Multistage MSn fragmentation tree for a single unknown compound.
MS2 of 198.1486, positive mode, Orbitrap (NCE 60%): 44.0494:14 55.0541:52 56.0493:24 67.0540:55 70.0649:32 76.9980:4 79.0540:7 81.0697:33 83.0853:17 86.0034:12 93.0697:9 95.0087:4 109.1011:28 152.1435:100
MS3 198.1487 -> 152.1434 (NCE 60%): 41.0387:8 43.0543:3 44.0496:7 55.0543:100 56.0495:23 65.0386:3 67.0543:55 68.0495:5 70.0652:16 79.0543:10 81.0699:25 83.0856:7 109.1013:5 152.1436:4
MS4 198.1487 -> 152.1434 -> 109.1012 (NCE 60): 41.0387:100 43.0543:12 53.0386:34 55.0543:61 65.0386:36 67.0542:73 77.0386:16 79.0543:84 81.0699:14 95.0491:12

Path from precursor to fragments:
C11H20NO2+ -(CH2O2)-> C10H18N+ -(C2H5N)-> C8H13+
{"adduct": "[M+H]+", "formula": "C11H19NO2", "name": "trans-4-Cyclohexyl-L-proline", "smiles": "C1(C2CCCCC2)CNC(C(=O)O)C1"}
